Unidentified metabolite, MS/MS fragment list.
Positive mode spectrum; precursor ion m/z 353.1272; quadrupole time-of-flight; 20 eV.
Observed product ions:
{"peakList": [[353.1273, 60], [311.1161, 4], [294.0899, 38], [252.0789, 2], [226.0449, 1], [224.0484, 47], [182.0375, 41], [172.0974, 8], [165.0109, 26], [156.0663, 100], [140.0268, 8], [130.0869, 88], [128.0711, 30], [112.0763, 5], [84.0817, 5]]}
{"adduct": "[M+H]+", "neutral_mass": "352.1190", "precursor_ion": "C17H22ClN2O4+", "fragments": "294.0899 C15H17ClNO3+; 224.0484 C11H11ClNO2+; 182.0375 C9H9ClNO+; 156.0663 C7H10NO3+; 130.0869 C6H12NO2+", "formula": "C17H21ClN2O4", "rdbe": "8", "groups": "carboxylic acid, amide, benzene ring, pyrrolidine, aryl chloride", "smiles": "c1cc(C(CC(=O)N2CCC(C)(C(=O)O)C2)NC(C)=O)ccc1Cl"}
